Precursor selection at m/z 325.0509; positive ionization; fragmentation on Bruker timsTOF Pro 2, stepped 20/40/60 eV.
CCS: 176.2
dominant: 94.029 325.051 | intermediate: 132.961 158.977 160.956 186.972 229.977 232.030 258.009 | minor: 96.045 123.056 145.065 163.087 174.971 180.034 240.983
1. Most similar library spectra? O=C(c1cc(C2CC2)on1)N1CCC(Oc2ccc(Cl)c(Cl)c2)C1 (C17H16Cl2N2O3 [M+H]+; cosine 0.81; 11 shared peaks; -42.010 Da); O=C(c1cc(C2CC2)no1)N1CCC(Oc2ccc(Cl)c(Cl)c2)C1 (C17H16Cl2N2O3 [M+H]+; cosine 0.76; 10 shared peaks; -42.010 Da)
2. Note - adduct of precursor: [M+H]+
3. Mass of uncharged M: 324.0432
4. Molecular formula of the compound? C15H14Cl2N2O2
5. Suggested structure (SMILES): O=C(c1cc[nH]c1)N1CCC(Oc2ccc(Cl)c(Cl)c2)C1
